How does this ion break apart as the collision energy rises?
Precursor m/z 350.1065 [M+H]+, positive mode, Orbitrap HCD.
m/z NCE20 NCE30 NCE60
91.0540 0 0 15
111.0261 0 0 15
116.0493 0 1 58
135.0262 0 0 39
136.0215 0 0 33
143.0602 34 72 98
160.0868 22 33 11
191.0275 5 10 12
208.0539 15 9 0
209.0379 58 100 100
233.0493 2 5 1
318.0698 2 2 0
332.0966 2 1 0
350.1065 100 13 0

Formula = C18H15N5OS
Smiles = Cc1ccc(-c2cc(C(=O)NN=Cc3c[nH]c4ccccc34)n[nH]2)s1
Name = N'-(1H-indol-3-ylmethylene)-3-(5-methyl-2-thienyl)-1H-pyrazole-5-carbohydrazide
